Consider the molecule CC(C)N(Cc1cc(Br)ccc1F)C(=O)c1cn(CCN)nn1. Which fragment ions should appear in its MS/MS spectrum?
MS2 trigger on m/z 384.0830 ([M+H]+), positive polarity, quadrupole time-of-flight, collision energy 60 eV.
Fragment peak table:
MZ          I(rel) (%)
-----------------------
107.030     14
108.038     35
111.056     3
135.049     3
148.056     2
161.065     12
186.956     100
